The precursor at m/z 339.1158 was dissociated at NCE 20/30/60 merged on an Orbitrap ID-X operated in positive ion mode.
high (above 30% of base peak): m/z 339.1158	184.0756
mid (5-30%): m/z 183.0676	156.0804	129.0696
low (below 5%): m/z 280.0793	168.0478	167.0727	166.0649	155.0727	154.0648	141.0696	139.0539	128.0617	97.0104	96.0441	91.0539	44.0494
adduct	[M+H]+
formula	C19H18N2O2S
groups	amide; benzene ring; pyridine; thiophene
smiles	CN(Cc1cccnc1Oc1ccccc1)C(=O)Cc1cccs1
name	N-METHYL-N-[(2-PHENOXYPYRIDIN-3-YL)METHYL]-2-(THIOPHEN-2-YL)ACETAMIDE
